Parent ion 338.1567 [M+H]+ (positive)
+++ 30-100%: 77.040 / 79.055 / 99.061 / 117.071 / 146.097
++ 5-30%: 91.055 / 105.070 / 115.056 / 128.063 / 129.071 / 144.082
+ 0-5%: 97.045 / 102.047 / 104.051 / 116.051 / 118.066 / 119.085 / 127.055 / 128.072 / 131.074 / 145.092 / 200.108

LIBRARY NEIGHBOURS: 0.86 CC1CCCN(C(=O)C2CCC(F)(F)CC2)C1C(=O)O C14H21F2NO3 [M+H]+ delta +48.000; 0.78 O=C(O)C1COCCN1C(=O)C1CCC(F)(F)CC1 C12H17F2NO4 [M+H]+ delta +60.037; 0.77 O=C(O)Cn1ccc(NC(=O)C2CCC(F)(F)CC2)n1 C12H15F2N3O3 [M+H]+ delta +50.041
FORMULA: C18H21F2NO3
SMILES: O=C(C1CCC(F)(F)CC1)N1CCC(C(=O)O)(c2ccccc2)C1
INSTRUMENT: Bruker timsTOF Pro 2
COLLISION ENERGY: 60 eV
CCS: 179.4
